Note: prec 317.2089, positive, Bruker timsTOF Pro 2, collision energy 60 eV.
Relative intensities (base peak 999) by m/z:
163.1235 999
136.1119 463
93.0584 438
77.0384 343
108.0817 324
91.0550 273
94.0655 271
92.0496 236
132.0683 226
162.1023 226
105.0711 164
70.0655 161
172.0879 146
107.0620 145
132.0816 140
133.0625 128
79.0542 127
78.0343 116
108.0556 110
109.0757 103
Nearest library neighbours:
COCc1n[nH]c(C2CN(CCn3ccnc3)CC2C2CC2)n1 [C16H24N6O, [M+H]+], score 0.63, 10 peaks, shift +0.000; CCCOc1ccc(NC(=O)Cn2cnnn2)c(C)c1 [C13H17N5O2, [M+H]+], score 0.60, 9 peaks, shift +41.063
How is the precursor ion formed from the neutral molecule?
[M+H]+
Neutral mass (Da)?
316.2012
Candidate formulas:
C16H24N6O (+1.5 ppm), C15H28F4O2 (-2.9 ppm), C14H29N4O2P (-3.8 ppm), C10H26F2N6O3 (-5.8 ppm), C18H30F2S (-6.3 ppm); 17 CHNOPSFCl formulas within 10 ppm
Elemental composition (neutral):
C16H24N6O
Compound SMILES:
O(C)Cc1n[nH]c(C2CN(CCn3cccn3)CC2C2CC2)n1
